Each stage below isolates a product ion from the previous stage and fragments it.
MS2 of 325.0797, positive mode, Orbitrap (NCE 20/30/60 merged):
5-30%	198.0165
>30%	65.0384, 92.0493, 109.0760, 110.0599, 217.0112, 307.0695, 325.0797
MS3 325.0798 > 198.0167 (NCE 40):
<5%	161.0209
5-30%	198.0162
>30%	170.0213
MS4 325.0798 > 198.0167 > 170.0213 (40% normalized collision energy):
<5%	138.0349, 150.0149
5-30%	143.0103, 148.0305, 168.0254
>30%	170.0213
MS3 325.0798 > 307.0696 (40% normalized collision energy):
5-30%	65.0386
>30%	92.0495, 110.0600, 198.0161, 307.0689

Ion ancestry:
C15H12F3N2O3+ -(C6H9NO2)-> C9H3F3NO+ -(CO)-> C8H3F3N+
C15H12F3N2O3+ -(H2O)-> C15H10F3N2O2+
{"adduct": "[M+H]+", "formula": "C15H11F3N2O3", "class": "Trifluoromethylbenzenes", "smiles": "Cc1cccc(NC(=O)c2ccc(C(F)(F)F)cc2C(=O)O)n1", "name": "2-((6-Methylpyridin-2-yl)carbamoyl)-5-(trifluoromethyl)benzoic acid"}
